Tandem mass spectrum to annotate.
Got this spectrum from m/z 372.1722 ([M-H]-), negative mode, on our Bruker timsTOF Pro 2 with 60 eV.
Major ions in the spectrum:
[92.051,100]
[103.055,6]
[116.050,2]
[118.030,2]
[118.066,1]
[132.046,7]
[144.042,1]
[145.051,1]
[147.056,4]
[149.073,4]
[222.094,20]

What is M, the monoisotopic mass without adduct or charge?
373.1790
Which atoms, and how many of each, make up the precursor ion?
C23H22N3O2-
Annotated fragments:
222.094 C15H12NO-, 132.046 C8H6NO-, 92.051 C6H6N-
m/z 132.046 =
C8H6NO-
Loss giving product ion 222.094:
C8H10N2O
Molecular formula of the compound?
C23H23N3O2
Note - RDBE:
14
Detected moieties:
amide, benzene ring, pyridine
Structural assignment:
O=C(CCc1ccccn1)NC(Cc1ccccc1)C(=O)Nc1ccccc1
